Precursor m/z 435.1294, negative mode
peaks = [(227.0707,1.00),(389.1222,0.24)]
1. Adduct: [M+HCOO]-
2. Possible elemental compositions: C20H22O8 (-0.7 ppm), C12H28FN4O3PS2 (-3.2 ppm), C11H22ClF3N8S (-4.3 ppm); 74 CHNOPSFCl formulas within 5 ppm
3. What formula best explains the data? C20H22O8
4. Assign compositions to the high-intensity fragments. 227.0707 C14H11O3-
5. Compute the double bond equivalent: 10
6. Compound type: Phenylpropanoids and polyketides > Stilbenes > Stilbene glycosides
7. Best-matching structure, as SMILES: OCC1OC(Oc2cc(O)cc(C=Cc3ccc(O)cc3)c2)C(O)C(O)C1O
8. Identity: Resveratrol 3-Glucoside
9. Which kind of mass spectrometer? Orbitrap ID-X
10. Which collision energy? 20% (normalized)
